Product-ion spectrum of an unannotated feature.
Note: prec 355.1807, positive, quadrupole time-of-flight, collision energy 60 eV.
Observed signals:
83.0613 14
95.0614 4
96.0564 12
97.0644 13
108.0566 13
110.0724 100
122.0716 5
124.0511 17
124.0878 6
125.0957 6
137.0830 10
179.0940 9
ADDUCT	[M+H]+
NEUTRAL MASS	354.1726
FRAGMENTS	179.0940 C8H11N4O+, 137.0830 C6H9N4+, 124.0878 C6H10N3+, 124.0511 C5H6N3O+, 110.0724 C5H8N3+, 108.0566 C5H6N3+, 96.0564 C4H6N3+, 83.0613 C4H7N2+
FORMULA	C16H26N4O3S
GROUPS	lactam; sulfonamide; piperazine; pyrazole
SMILES	C1CCCC(C)(CS(=O)(=O)N2CCN(c3cnn(C)c3)C(=O)C2)C1
